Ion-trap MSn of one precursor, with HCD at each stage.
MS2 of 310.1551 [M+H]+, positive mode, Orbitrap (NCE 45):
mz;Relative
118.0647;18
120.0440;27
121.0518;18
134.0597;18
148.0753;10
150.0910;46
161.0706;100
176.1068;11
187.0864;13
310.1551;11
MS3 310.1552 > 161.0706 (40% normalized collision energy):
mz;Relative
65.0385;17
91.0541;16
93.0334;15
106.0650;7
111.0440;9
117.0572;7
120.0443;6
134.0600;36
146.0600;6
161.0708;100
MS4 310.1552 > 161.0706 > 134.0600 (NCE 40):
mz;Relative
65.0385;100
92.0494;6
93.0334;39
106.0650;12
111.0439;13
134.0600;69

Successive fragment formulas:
C18H20N3O2+ -(C9H11NO)-> C9H9N2O+ -(CHN)-> C8H8NO+
FORMULA: C18H19N3O2
SMILES: COc1ccccc1N1CCN(c2nc3ccccc3o2)CC1
